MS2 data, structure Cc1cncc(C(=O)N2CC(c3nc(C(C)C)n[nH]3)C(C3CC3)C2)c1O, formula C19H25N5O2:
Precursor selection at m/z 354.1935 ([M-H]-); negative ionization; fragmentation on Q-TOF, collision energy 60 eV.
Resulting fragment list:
w (0-5%)	123.0803 / 190.1348 / 163.1113 / 149.0960
m (5-30%)	160.0882 / 174.1032 / 136.0882 / 203.1305 / 161.0957 / 217.1463
s (30-100%)	176.1194 / 219.1615
Collision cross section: 192.2
